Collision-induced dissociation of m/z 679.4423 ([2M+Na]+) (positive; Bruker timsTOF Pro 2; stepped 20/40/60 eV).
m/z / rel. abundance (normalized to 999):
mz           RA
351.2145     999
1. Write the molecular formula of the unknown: C19H28N4O
2. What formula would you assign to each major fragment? 351.2145 C19H28N4NaO+
